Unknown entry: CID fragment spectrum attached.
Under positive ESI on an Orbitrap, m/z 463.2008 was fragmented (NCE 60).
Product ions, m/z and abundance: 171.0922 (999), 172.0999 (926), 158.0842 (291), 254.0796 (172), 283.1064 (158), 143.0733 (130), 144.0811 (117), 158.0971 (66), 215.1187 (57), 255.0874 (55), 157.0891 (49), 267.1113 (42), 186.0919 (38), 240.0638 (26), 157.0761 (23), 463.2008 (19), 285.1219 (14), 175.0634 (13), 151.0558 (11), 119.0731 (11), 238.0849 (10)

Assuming [M+H]+, subtracting the adduct gives 463.2008 - 1.0073 = 462.1935 Da for the neutral.
Of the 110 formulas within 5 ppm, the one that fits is C25H26F4N2O2 (+1.0 ppm, RDBE 12).
Annotated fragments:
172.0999 C11H12N2+, loss of C14H15F4O2
171.0922 C11H11N2+, loss of C14H16F4O2
158.0842 C10H10N2+, loss of C15H17F4O2
144.0811 C10H10N+, loss of C15H17F4NO2
143.0733 C10H9N+, loss of C15H18F4NO2
Annotation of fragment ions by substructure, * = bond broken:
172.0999 *CNc1cccc2nc(C)ccc12
171.0922 *CNc1cccc2nc(C)ccc12
158.0842 *Nc1cccc2nc(C)ccc12
144.0811 *c1cccc2nc(C)ccc12
Likely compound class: Quinolines and derivatives / Aminoquinolines and derivatives
The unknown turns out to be Mapracorat; its formula is C25H26F4N2O2 and its SMILES is c1c(F)cc(C(C)(C)CC(O)(CNc2cccc3nc(C)ccc23)C(F)(F)F)c2c1CCO2.
